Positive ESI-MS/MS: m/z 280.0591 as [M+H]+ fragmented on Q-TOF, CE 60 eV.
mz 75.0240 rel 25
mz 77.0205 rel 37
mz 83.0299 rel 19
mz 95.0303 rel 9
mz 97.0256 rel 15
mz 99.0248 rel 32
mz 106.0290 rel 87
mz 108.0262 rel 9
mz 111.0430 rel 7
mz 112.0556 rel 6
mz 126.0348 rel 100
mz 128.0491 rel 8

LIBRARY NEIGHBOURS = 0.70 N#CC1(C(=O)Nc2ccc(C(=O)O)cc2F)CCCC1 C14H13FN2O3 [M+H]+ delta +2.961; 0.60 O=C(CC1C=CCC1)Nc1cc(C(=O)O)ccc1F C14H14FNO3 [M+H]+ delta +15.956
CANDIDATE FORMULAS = C11H9F4NO3 (-0.1 ppm), C10H10N5O3P (-1.1 ppm), C10H14ClNO6 (+3.1 ppm), C10H15FNO3PS (+8.6 ppm), C11H9N3O6 (+9.6 ppm); 43 CHNOPSFCl formulas within 10 ppm
FORMULA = C11H9F4NO3
FRAGMENTS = 126.0348 C6H5FNO+; 108.0262 C3H4F2NO+; 106.0290 C6H4NO+; 97.0256 C3H4F3+; 77.0205 C3H3F2+
SMILES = CC(C(=O)Nc1ccc(C(=O)O)cc1F)C(F)(F)F
NAME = 3-fluoro-4-(3,3,3-trifluoro-2-methylpropanamido)benzoic acid
